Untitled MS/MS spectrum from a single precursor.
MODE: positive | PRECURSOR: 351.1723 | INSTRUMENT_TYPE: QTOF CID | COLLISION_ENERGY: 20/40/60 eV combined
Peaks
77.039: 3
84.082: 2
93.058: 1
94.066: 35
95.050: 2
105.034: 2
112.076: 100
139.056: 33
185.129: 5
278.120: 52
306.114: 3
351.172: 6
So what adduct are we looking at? [M+H]+
List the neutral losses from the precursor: C2H7N (dimethylamine or ethylamine) to 306.114
Chemical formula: C18H23FN2O4
Proper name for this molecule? (3aS,6aS)-4-[2-(3-fluoro-4-methoxyphenyl)acetyl]-N,N-dimethyl-hexahydro-2H-furo[3,2-b]pyrrole-5-carboxamide
Structural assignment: COc1ccc(CC(=O)N2C(C(=O)N(C)C)CC3OCCC32)cc1F
